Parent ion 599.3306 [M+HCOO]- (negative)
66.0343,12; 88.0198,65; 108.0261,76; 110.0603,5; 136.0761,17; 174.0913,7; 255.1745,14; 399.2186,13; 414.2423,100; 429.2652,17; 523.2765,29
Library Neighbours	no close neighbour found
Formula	C33H44F2N2O3
Name	Omaveloxolone
Smiles	CC1(C)CCC2(NC(=O)C(C)(F)F)CCC3(C)C(C(=O)C=C4C5(C)C=C(C#N)C(=O)C(C)(C)C5CCC43C)C2C1
Instrument	Orbitrap ID-X
Collision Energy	NCE 60
